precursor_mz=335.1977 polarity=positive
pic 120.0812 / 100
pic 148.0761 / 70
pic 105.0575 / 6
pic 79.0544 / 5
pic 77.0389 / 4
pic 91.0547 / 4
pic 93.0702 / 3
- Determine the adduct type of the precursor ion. [M+H]+
- Exact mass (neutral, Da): 334.1893
- Top-ranked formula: C18H26N2O4
- What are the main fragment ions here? 148.0761 C9H10NO+; 120.0812 C8H10N+; 105.0575 C7H7N+; 79.0544 C6H7+; 77.0389 C6H5+
- Loss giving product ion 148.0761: C9H17NO3
- Key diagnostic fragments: 77.0389 = phenyl
- Does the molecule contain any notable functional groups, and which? ester; amide; aniline nitrogen; benzene ring
- Putative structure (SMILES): CCOC(=O)CN(CC1CCCO1)C(=O)c1cccc(N(C)C)c1
- MS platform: Bruker timsTOF Pro 2
- Which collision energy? 40 eV
- CCS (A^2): 181.2
